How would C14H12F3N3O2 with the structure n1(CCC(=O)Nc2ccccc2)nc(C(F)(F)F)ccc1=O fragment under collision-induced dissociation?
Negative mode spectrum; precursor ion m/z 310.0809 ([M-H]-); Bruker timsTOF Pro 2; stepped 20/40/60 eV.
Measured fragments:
big peaks, > 30 %: m/z 163.0124 [C5H2F3N2O-]	115.0006
mid-size peaks, 5–30 %: m/z 94.9937	87.0046
small peaks, ≤ 5 %: m/z 66.9992
